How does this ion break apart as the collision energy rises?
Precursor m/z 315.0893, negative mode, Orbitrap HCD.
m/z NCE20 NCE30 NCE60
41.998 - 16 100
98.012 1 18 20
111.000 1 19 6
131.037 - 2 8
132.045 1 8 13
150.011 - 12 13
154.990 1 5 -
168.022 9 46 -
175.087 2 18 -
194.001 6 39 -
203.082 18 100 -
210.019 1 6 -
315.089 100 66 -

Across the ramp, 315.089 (C17H16ClN2O2-) is the base peak at the low end and 41.998 (CNO-) at the high end.
1. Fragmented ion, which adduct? [M-H]-
2. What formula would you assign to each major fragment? 203.082 C11H11N2O2-, 194.001 C9H5ClNO2-, 175.087 C10H11N2O-, 168.022 C8H7ClNO-, 150.011 C8H5ClN-, 132.045 C8H6NO-, 111.000 C6H4Cl-, 98.012 C3H2N2O2-
3. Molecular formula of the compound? C17H17ClN2O2
4. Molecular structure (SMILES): CC(NC(=O)CNC(=O)c1cccc(Cl)c1)c1ccccc1
